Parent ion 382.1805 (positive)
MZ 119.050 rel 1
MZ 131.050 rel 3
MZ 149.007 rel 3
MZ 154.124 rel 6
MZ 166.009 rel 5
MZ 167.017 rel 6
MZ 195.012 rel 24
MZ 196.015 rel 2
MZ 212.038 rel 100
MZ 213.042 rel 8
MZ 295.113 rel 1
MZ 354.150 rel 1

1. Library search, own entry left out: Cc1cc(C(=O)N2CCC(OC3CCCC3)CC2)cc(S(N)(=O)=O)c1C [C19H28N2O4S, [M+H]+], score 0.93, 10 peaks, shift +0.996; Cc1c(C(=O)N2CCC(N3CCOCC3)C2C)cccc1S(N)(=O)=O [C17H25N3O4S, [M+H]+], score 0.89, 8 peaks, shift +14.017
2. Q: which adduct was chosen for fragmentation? [M+H]+
3. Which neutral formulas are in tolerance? C26H23NO2 (+0.9 ppm), C18H27N3O4S (+2.6 ppm), C16H29FNO6P (+4.1 ppm), C12H27ClF3N5O3 (-5.8 ppm), C21H21F2N5 (-8.6 ppm); 71 CHNOPSFCl formulas within 10 ppm
4. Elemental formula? C18H27N3O4S
5. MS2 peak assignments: 212.038 C9H10NO3S+; 195.012 C9H7O3S+; 167.017 C8H7O2S+
6. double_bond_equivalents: 7
7. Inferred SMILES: Cc1cc(C(=O)N2CCC(N3CCOCC3)C2C)cc(S(N)(=O)=O)c1C
8. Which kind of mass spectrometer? Bruker timsTOF Pro 2
9. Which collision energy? 40 eV
10. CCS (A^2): 194.1
